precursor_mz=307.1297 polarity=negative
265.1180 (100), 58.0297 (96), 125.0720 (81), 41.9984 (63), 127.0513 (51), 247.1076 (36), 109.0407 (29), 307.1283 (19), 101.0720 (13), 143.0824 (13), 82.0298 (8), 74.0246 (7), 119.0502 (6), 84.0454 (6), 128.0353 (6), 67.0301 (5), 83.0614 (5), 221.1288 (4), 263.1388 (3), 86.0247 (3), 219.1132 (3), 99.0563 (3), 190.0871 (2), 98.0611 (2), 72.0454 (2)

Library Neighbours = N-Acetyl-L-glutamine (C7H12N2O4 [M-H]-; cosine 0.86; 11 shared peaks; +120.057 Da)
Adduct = [M-H]-
Neutral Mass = 308.1372
Formula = C15H20N2O5
Fragments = 265.1180 C13H17N2O4-, 127.0513 C5H7N2O2-, 125.0720 C6H9N2O-, 58.0297 C2H4NO-, 41.9984 CNO-
Diagnostic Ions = 41.9984 = cyanate
Class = Benzenoids > Phenols > 1-hydroxy-2-unsubstituted benzenoids
Smiles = c1cc(CCNC(=O)C(CCC(=O)O)NC(C)=O)ccc1O
Instrument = Orbitrap ID-X, MSn scans merged into one pseudo-MS2
Collision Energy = stepped or merged NCE 20/30/40/60
